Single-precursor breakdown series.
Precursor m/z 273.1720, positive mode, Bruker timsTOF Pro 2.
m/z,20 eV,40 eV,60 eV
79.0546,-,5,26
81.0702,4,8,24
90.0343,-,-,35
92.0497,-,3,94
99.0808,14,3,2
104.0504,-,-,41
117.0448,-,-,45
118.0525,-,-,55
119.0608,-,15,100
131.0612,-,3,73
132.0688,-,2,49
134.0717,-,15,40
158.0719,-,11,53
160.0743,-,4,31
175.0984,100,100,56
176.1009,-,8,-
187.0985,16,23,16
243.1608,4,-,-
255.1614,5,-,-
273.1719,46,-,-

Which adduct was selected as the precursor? [M+H]+
Which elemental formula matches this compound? C15H20N4O
Molecular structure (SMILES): CC1COCCC1Nc1cccc(-c2ncn(C)n2)c1
Name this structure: 3-methyl-N-[3-(1-methyl-1H-1,2,4-triazol-3-yl)phenyl]oxan-4-amine
